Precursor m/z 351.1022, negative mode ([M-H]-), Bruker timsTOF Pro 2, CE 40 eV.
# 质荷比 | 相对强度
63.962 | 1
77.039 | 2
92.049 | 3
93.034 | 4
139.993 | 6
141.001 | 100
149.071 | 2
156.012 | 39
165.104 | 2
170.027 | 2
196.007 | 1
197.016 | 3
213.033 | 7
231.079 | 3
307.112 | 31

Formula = C16H20N2O5S
Smiles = c1cc(C(=O)O)ccc1S(=O)(=O)NCC(=O)N1CC2CCCC2C1
